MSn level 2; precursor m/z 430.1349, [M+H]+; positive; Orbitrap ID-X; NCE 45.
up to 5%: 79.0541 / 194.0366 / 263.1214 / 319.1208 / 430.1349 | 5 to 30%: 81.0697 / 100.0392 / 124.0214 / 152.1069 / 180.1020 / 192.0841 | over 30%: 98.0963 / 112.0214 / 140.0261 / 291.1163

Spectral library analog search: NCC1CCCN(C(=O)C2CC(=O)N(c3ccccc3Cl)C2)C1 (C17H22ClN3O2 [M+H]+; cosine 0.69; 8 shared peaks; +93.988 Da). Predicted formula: C22H24ClN3O2S. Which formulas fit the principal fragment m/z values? 291.1163 C15H19N2O2S+; 140.0261 C7H7ClN+; 112.0214 C5H6NS+; 98.0963 C6H12N+; 81.0697 C6H9+. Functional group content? amide, lactam, thioether, benzene ring, pyridine, piperidine, aryl chloride. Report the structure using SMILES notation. O=C(C1CC(=O)N(c2ccc(Cl)cc2)C1)N1CCC(CSc2ccccn2)CC1.
